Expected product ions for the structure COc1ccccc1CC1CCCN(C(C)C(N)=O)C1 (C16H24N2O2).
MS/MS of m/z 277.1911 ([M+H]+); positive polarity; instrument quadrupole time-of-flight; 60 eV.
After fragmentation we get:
large [over 30%]: 91.055 [C7H7+]
medium [5 to 30%]: 121.066 [C8H9O+]; 115.055 [C9H7+]; 110.097 [C7H12N+]; 96.081 [C6H10N+]; 93.070 [C7H9+]
small [up to 5%]: 105.071 [C8H9+]; 77.039 [C6H5+]
CCS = 166.2
